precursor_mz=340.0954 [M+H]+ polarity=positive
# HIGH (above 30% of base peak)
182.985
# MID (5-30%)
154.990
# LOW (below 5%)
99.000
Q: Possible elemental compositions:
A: C9H18ClN7O3S (+0.3 ppm), C16H18ClNO5 (+2.3 ppm), C12H14FN7O2S (-9.6 ppm); 82 CHNOPSFCl formulas within 10 ppm
Q: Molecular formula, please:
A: C16H18ClNO5
Q: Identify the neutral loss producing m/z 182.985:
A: C8H15NO2
Q: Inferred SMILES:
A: C(CC(=O)O)C1CCCN(C(=O)c2cc(Cl)c3c(c2)OCO3)C1
Q: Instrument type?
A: Bruker timsTOF Pro 2
Q: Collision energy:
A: 40 eV
Q: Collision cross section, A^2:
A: 175.7
